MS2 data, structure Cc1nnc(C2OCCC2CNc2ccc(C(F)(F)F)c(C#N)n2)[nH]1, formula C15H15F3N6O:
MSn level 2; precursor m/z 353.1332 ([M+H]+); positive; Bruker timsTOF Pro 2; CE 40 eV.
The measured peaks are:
136.087(100.0) <C7H10N3+>
200.043(46.1) <C8H5F3N3+>
154.098(19.4) <C7H12N3O+>
166.098(11.1) <C8H12N3O+>
95.061(8.3)
124.087(6.7) <C6H10N3+>
148.087(6.6) <C8H10N3+>
78.034(6.0)
138.103(5.6) <C7H12N3+>
96.058(3.5)
134.072(3.4) <C7H8N3+>
110.035(2.6) <C4H4N3O+>
